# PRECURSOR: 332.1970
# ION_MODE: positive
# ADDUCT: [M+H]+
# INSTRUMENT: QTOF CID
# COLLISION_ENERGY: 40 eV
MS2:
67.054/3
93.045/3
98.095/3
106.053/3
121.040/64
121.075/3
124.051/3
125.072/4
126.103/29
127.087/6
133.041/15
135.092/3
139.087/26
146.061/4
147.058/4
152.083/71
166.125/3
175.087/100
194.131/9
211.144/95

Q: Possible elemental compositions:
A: C9H27FN7O3P (+0.1 ppm), C18H25N3O3 (+0.4 ppm), C15H26FN3O4 (-3.1 ppm), C16H30NO4P (-4.6 ppm), C16H24F3N3O (+7.8 ppm); 24 CHNOPSFCl formulas within 10 ppm
Q: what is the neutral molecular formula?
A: C18H25N3O3
Q: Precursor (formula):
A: C18H26N3O3+
Q: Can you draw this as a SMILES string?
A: O=C(NC1CC(O)C12CCOCC2)c1ccc(NCC2CC2)nc1
Q: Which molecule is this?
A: 6-[(cyclopropylmethyl)amino]-N-[(1R,3R)-3-hydroxy-7-oxaspiro[3.5]nonan-1-yl]pyridine-3-carboxamide
